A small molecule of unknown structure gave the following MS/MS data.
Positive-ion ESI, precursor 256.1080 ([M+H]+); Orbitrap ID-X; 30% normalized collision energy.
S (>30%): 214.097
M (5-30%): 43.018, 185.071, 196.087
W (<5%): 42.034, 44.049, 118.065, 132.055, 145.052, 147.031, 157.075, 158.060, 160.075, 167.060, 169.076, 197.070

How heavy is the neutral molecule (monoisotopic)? 255.1008. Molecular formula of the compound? C14H13N3O2. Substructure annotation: amide; lactam; nitrile; benzene ring; pyrrolidine. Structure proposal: c1ccc2c(c1)C1(CN(C(C)=O)CC1C#N)C(=O)N2.
